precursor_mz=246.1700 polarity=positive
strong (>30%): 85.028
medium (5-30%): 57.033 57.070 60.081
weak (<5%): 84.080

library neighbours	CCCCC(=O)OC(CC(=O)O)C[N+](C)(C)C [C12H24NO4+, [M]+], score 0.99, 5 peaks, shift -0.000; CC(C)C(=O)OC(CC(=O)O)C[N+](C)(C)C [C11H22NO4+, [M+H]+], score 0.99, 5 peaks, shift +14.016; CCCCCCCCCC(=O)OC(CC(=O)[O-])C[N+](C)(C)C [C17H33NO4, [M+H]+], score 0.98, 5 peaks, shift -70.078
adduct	[M]+
formula	C12H24NO4+
precursor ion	C12H24NO4+
np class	Fatty acids / Fatty esters
smiles	CC(C)CC(=O)OC(CC(=O)O)C[N+](C)(C)C
name	isovaleryl-l-carnitine
reported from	Panax ginseng
instrument	Orbitrap ID-X
collision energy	NCE 60%
